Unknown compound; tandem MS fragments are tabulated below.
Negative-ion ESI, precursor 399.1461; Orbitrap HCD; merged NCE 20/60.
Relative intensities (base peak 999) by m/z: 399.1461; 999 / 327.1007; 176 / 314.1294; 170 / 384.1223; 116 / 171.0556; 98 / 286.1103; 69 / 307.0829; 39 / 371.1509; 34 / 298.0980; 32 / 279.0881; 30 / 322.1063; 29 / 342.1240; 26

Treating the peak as [M-H]- leaves a neutral of 399.1461 + 1.0073 = 400.1534 Da.
Against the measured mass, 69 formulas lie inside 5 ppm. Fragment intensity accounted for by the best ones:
C23H20N4O3 -0.4 ppm, 100%
C13H18F2N10O3 +0.6 ppm, 100%
C18H21ClN8O +1.7 ppm, 100%
Candidate C23H20N4O3 preferred (-0.4 ppm, RDBE 16); candidates such as C13H18F2N10O3 achieve the same coverage only with more heteroatom kinds.
Fragment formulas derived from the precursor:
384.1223 C22H16N4O3-, loss of a methyl radical (CH3)
371.1509 C22H19N4O2-, loss of carbon monoxide (CO)
314.1294 C20H16N3O-, loss of C3H3NO2
307.0829 C16H11N4O3-, loss of C7H8
298.0980 C19H12N3O-, loss of C4H7NO2
Fragment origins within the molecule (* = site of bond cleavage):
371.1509 *C(c1ccccc1N(*)C)c1c(-c2ccccc2)[nH]c2c1c(=O)n(C)c(=O)n2C
The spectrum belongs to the C23H20N4O3 compound n1(C)c(=O)n(C)c(=O)c2c(C3C(=O)N(C)c4ccccc43)c(-c3ccccc3)[nH]c21.
